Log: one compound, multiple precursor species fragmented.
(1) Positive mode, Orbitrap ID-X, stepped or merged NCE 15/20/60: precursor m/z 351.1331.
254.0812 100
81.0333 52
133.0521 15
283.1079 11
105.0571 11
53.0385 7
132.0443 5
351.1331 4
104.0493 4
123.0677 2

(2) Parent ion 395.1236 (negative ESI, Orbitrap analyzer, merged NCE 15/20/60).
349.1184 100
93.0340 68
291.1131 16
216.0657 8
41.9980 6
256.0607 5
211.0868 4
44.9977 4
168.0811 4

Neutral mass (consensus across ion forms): 350.1258 from 351.1331 as [M+H]+; 350.1254 from 395.1236 as [M+HCOO]-
formula	C20H18N2O4
fragments	from the [M+HCOO]- precursor, 349.1184 C20H17N2O4-, 256.0607 C14H10NO4-, 211.0868 C13H11N2O-, 93.0340 C6H5O-, 41.9980 CNO-
smiles	O=C(COc1ccccc1)Nc1cccc(C(=O)NCc2ccco2)c1
